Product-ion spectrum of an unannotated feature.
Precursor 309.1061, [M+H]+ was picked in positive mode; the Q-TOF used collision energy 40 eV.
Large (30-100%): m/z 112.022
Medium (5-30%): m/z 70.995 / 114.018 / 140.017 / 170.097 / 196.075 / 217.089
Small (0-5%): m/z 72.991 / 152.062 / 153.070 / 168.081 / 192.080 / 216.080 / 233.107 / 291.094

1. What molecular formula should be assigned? C18H16N2OS
2. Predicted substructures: amide; benzene ring; thiazole
3. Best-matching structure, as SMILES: Cc1nc(CC(=O)Nc2ccccc2-c2ccccc2)cs1
